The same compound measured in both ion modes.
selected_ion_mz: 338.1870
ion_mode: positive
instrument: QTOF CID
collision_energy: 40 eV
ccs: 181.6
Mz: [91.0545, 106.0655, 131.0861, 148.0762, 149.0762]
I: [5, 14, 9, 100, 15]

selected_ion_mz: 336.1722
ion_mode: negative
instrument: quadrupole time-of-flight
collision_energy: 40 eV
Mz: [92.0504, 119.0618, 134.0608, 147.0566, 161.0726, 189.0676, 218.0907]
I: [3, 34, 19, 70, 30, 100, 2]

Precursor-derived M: 337.1797 from 338.1870 as [M+H]+; 337.1795 from 336.1722 as [M-H]-.
1. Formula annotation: C20H23N3O2
2. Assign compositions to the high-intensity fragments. from the [M+H]+ precursor, 148.0762 C9H10NO+, 131.0861 C10H11+, 106.0655 C7H8N+, 91.0545 C7H7+
3. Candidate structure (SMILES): CC(=O)Nc1cccc(CNC(=O)N2CC(C)C2c2ccccc2)c1
